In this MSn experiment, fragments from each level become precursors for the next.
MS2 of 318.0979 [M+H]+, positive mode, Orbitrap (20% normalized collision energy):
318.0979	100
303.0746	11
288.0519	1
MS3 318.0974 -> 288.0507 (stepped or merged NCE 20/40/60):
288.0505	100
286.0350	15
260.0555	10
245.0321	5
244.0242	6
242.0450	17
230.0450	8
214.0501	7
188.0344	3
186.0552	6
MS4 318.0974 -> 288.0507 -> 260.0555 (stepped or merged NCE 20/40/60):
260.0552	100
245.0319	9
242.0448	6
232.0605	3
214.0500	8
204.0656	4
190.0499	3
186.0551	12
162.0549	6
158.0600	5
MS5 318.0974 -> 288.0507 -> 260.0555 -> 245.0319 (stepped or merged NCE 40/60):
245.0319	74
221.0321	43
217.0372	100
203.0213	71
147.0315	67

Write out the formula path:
C16H16NO6+ -(C2H6)-> C14H10NO6+ -(CO)-> C13H10NO5+ -(CH3)-> C12H7NO5+
Write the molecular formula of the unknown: C16H15NO6. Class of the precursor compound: Organoheterocyclic compounds > Quinolines and derivatives > Benzoquinolines. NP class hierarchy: Alkaloids; Anthranilic acid alkaloids. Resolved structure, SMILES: COc1c(O)ccc2c(=O)c3c(O)cc(O)c(OC)c3n(C)c12. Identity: buxifoliadine-H. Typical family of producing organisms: Rutaceae.
